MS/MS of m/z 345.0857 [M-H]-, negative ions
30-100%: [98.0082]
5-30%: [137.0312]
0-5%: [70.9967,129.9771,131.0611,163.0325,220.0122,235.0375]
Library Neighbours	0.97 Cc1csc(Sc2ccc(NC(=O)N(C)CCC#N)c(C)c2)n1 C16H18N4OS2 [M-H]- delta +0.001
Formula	C16H18N4OS2
Fragments	137.0312 C7H7NS-; 131.0611 C8H7N2-; 98.0082 C4H4NS-
Groups	nitrile; urea; benzene ring; thiazole
Smiles	Cc1csc(Sc2ccc(NC(=O)NCC(C)C#N)c(C)c2)n1
Instrument	Bruker timsTOF Pro 2
Collision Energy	60 eV
Ccs	190.8
